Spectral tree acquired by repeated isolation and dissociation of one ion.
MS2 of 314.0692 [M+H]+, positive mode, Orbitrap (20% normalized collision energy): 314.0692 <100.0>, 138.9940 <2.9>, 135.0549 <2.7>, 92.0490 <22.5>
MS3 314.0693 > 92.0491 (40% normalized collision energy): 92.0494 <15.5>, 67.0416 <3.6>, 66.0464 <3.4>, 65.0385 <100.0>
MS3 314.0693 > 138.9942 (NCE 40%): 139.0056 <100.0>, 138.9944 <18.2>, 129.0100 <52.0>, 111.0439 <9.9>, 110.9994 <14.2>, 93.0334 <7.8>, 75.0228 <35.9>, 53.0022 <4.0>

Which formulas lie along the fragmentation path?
C16H13ClN3O2+ -(C10H7ClN2O2)-> C6H6N+
- What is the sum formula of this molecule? C16H12ClN3O2
- Structure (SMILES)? O=C(NCc1cccnc1)c1cc(-c2ccccc2Cl)on1
- State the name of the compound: 5-(2-chlorophenyl)-N-(pyridin-3-ylmethyl)-1,2-oxazole-3-carboxamide
